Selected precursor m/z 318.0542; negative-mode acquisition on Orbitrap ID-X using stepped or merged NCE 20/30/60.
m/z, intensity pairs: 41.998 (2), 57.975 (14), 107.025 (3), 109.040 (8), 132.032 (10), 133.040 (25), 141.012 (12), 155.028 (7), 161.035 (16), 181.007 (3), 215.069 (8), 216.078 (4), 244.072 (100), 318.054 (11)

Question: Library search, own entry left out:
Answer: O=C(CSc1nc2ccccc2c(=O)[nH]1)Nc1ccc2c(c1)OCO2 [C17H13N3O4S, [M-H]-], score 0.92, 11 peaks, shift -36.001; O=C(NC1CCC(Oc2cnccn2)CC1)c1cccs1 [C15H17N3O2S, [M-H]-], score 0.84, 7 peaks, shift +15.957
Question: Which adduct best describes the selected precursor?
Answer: [M-H]-
Question: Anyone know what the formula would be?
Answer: C14H13N3O4S
Question: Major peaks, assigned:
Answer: 155.028 C6H7N2OS-; 141.012 C5H5N2OS-; 109.040 C5H5N2O-; 57.975 CNS-
Question: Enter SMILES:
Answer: Cc1cc(=O)nc(SCC(=O)Nc2ccc3c(c2)OCO3)[nH]1
Question: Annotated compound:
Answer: N-(1,3-benzodioxol-5-yl)-2-[(4-hydroxy-6-methyl-2-pyrimidinyl)sulfanyl]acetamide
